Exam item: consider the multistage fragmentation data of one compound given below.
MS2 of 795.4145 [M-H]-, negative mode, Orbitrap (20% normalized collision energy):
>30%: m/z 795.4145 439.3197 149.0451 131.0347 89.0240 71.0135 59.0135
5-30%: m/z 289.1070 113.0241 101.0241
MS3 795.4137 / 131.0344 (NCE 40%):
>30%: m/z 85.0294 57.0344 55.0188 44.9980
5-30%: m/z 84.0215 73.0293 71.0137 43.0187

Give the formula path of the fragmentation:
C41H63O15-, minus C36H56O11 gives C5H7O4-
Question: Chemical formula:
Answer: C41H64O15
Question: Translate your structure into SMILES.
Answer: CC1(C)CCC2(C(=O)OC3OC(CO)C(O)C(O)C3O)C(O)CC3(C)C(=CCC4C5(C)CCC(OC6OCC(O)C(O)C6O)C(C)(C(=O)O)C5CCC43C)C2C1
Question: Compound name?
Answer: Dianchinenoside B
Question: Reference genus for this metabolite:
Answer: Dianthus
